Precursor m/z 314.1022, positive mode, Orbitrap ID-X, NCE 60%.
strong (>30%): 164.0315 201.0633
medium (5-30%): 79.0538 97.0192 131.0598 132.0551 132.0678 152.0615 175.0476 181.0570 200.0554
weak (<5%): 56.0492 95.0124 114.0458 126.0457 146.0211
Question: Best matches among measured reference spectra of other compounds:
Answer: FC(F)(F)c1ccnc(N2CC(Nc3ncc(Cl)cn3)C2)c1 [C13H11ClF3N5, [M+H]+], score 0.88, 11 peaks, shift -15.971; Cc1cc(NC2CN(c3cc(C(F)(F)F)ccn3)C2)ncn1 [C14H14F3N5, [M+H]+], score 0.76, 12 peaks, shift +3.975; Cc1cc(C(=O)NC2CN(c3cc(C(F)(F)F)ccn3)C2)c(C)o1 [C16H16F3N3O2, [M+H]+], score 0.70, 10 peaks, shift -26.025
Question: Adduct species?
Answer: [M+H]+
Question: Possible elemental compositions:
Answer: C13H11F4N5 (-0.4 ppm), C10H15N7O3S (-2.5 ppm), C14H16FNO6 (-4.0 ppm); 25 CHNOPSFCl formulas within 5 ppm
Question: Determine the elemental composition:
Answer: C13H11F4N5
Question: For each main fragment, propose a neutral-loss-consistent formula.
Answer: 201.0633 C9H8F3N2+; 181.0570 C9H7F2N2+; 175.0476 C7H6F3N2+; 152.0615 C7H7FN3+; 132.0551 C7H6N3+
Question: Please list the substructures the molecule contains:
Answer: pyridine; pyrimidine; trifluoromethyl; aryl fluoride
Question: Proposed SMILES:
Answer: Fc1cncnc1NC1CN(c2cc(C(F)(F)F)ccn2)C1
